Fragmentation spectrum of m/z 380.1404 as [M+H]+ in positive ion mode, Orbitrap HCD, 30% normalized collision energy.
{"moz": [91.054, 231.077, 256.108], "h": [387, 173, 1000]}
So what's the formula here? C21H18FN3O3
Identify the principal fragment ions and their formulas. 256.108 C14H14N3O2+; 91.054 C7H7+
From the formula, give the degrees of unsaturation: 14
What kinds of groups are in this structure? amide; benzene ring; aryl fluoride
Structure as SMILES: O=C(c1cnc(OCc2ccccc2)cn1)N1CCOc2cccc(F)c2C1
